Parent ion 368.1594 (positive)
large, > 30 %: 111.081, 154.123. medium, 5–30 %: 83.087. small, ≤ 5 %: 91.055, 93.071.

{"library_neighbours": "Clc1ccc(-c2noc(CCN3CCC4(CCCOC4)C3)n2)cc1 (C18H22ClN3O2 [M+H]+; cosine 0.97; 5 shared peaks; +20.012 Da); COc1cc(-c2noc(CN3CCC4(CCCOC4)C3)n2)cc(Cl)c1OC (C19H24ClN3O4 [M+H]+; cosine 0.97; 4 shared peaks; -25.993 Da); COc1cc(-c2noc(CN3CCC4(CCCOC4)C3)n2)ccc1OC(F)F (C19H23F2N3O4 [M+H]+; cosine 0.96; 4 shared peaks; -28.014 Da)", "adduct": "[M+H]+", "candidate_formulas": "C18H20F3N3O2 (+3.7 ppm), C18H26FN3S2 (-8.4 ppm), C13H23F2N5O3S (+8.6 ppm), C14H23F2N3O6 (-9.2 ppm); 75 CHNOPSFCl formulas within 10 ppm", "formula": "C18H20F3N3O2", "groups": "tertiary amine; benzene ring; pyrrolidine; trifluoromethyl", "name": "2-({3-[3-(trifluoromethyl)phenyl]-1,2,4-oxadiazol-5-yl}methyl)-7-oxa-2-azaspiro[4.5]decane", "smiles": "FC(F)(F)c1cccc(-c2noc(CN3CCC4(CCCOC4)C3)n2)c1", "instrument": "Bruker timsTOF Pro 2", "collision_energy": "40 eV"}
